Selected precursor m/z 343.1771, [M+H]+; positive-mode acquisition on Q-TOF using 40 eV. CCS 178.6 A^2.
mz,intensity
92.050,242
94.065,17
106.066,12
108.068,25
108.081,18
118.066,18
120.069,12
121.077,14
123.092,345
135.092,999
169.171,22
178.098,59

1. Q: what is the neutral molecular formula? C18H22N4O3
2. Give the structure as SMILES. CN(C)c1ncccc1CNC(=O)NCC1COc2ccccc2O1
